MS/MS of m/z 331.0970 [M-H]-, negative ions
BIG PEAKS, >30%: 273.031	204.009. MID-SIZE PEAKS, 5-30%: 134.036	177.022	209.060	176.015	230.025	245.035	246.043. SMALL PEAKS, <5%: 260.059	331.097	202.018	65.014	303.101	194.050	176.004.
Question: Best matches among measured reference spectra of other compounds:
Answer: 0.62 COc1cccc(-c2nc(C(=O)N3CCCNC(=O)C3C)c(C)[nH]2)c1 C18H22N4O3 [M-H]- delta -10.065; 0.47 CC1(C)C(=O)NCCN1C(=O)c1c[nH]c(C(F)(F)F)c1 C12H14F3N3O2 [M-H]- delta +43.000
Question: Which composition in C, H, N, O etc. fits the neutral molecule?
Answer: C16H17ClN4O2
Question: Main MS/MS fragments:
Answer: 273.031 C13H8ClN3O2-; 260.059 C13H11ClN3O-; 246.043 C12H9ClN3O-; 177.022 C9H6ClN2-; 134.036 C6H4N3O-
Question: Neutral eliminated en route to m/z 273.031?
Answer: C3H8N
Question: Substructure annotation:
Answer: amide; lactam; benzene ring; pyrazole; aryl chloride
Question: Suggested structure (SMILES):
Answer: CC1C(=O)NCCCN1C(=O)c1cc(-c2ccc(Cl)cc2)n[nH]1
Question: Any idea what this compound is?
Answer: 4-[3-(4-chlorophenyl)-1H-pyrazole-5-carbonyl]-3-methyl-1,4-diazepan-2-one
Question: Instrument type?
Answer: Bruker timsTOF Pro 2
Question: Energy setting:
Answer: 40 eV
Question: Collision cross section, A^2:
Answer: 182.0
